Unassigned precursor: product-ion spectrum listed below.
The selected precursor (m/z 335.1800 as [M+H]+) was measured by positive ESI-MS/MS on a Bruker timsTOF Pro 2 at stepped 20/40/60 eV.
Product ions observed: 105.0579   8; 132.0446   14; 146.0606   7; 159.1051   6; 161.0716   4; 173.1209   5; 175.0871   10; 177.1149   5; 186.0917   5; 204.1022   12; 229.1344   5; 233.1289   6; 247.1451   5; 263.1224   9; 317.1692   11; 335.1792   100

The [M+H]+ assignment implies a neutral mass of 335.1800 - 1.0073 = 334.1727 Da.
10 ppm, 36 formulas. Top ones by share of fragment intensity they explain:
C18H26N2O2S +3.7 ppm, 100%
C13H27ClN6S +6.2 ppm, 80%
C15H22N6O3 -7.8 ppm, 82%
Formula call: C18H26N2O2S | +3.7 ppm | RDBE 7
Going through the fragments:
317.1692 C18H25N2OS+, loss of water (H2O)
263.1224 C14H19N2OS+, loss of C4H8O
233.1289 C13H17N2O2+, loss of C5H10S
204.1022 C12H14NO2+, loss of C6H13NS
175.0871 C10H11N2O+, loss of C8H16OS
159.1051 C11H13N+, loss of C7H14NO2S
146.0606 C9H8NO+, loss of C9H19NOS
132.0446 C8H6NO+, loss of C10H21NOS
105.0579 C7H7N+, loss of C11H20NO2S
Answer: C18H26N2O2S, CCCC1SCCN1C(=O)c1ccc(N2CCC(O)CC2)cc1
